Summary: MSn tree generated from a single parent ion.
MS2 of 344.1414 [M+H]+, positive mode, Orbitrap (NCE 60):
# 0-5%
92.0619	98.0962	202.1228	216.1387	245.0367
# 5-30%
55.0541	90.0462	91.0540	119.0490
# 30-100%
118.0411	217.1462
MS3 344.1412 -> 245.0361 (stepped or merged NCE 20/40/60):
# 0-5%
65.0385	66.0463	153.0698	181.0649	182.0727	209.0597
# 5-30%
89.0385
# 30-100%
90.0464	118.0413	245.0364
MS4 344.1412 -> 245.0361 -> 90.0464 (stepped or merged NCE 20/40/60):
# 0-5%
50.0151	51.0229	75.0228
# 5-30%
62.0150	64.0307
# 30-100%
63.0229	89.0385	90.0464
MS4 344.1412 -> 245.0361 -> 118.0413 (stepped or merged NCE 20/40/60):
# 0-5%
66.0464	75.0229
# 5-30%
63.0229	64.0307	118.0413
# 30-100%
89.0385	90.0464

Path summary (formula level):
C20H23ClNO2+ -(C6H13N)-> C14H10ClO2+ -(C7H4ClO2)-> C7H6+
C20H23ClNO2+ -(C6H13N)-> C14H10ClO2+ -(C6H4ClO)-> C8H6O+
FORMULA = C20H22ClNO2
SMILES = CC1CCCCN1C(=O)c1cccc(COc2ccccc2Cl)c1
